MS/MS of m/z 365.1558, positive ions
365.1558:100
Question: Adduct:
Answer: [M+Na]+
Question: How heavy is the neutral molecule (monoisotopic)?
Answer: 342.1667
Question: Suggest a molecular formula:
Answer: C16H21F3N4O
Question: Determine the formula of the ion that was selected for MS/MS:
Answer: C16H21F3N4NaO+
Question: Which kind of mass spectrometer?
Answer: Orbitrap ID-X
Question: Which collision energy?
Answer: 20% (normalized)
